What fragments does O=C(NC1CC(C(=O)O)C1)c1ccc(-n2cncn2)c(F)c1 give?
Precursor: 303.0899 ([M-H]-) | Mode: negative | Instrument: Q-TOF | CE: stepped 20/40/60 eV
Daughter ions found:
115.030 37
142.041 15
162.048 41
205.053 2
231.068 5
259.100 15
303.089 100
Ion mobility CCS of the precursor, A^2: 179.2
